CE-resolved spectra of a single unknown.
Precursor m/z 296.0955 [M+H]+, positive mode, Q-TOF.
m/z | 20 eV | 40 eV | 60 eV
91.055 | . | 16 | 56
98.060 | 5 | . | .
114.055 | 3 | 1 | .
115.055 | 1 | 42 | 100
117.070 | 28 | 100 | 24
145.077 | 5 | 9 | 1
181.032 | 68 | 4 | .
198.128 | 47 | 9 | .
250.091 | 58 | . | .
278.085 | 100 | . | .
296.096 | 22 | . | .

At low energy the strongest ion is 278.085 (C14H16NO3S+), but at high energy 115.055 (C9H7+) outgrows it.
Assigned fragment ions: 278.085 C14H16NO3S+, 250.091 C13H16NO2S+, 181.032 C9H9O2S+, 117.070 C9H9+, 115.055 C9H7+, 91.055 C7H7+. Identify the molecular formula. C14H17NO4S. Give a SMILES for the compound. O=C(O)C1CCN(S(=O)(=O)c2ccc3c(c2)CCC3)C1.
